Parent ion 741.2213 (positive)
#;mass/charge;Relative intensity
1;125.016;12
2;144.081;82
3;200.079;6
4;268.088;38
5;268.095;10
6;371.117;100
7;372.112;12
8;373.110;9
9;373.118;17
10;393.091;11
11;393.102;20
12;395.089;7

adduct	[2M+H]+
neutral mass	370.1084
formula	C20H19ClN2O3
groups	carboxylic acid, amide, benzene ring, indole, aryl chloride
smiles	Cc1cccc2[nH]cc(CC(=O)N(CC(=O)O)Cc3ccc(Cl)cc3)c12
instrument	Bruker timsTOF Pro 2
collision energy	stepped 20/40/60 eV
